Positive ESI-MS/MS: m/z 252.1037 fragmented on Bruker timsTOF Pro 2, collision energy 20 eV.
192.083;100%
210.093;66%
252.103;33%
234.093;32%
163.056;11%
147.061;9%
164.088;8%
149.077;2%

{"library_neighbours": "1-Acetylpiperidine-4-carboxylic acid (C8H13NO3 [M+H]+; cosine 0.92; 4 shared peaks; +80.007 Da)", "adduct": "[M+H]+", "neutral_mass": "251.0958", "formula": "C13H14FNO3", "neutral_losses": "H2O (water) to 234.093, C2H2O (ketene) to 210.093", "groups": "carboxylic acid; amide; benzene ring; pyrrolidine; aryl fluoride", "name": "rac-(3R,4S)-1-acetyl-4-(3-fluorophenyl)pyrrolidine-3-carboxylic acid", "smiles": "CC(=O)N1CC(C(=O)O)C(c2cccc(F)c2)C1"}
